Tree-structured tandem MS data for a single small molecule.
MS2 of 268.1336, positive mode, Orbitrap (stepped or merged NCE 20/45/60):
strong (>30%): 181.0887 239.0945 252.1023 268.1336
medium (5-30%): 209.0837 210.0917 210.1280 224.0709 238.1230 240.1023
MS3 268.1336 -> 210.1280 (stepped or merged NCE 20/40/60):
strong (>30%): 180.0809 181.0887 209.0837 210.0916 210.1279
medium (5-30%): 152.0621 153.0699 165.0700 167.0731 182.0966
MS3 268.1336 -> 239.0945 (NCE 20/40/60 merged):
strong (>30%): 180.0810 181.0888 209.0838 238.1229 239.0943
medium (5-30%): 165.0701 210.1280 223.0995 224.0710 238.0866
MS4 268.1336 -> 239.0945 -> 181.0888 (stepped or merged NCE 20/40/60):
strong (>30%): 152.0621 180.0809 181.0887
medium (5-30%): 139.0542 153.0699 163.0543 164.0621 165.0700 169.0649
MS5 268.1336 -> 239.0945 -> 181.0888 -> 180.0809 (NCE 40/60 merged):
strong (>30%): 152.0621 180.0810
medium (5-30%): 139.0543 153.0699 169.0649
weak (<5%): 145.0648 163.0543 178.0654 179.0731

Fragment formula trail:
C17H18NO2+ -(C2H2O2)-> C15H16N+
C17H18NO2+ -(C2H5)-> C15H13NO2+ -(C2H2O2)-> C13H11N+ -(H)-> C13H10N+
What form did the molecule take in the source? [M+H]+. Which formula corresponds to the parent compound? C17H17NO2. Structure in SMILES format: CCc1cccc2c1N(C)Cc1cc3c(cc1-2)OCO3. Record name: HLY78.
